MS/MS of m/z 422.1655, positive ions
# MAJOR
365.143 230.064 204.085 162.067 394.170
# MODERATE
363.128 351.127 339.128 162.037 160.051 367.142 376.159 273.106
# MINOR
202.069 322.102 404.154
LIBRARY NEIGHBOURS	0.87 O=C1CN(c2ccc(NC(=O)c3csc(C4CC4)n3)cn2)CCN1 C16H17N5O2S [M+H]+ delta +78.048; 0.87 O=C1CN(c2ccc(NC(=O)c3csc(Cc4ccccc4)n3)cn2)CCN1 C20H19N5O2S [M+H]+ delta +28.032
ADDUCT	[M+H]+
CANDIDATE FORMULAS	C12H28ClN5O9 (+1.6 ppm), C14H27F3N3O6P (-1.7 ppm), C22H23N5O2S (+2.3 ppm), C13H30F2N5O2PS2 (+8.5 ppm); 158 CHNOPSFCl formulas within 10 ppm
FORMULA	C22H23N5O2S
FRAGMENTS	394.170 C21H24N5OS+; 365.143 C20H21N4OS+; 230.064 C13H12NOS+; 204.085 C12H14NS+; 162.067 C8H8N3O+
SMILES	CC(C)c1ccc(-c2nc(C(=O)Nc3ccc(N4CCNC(=O)C4)nc3)cs2)cc1
INSTRUMENT	Bruker timsTOF Pro 2
COLLISION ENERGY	40 eV
CCS	221.2
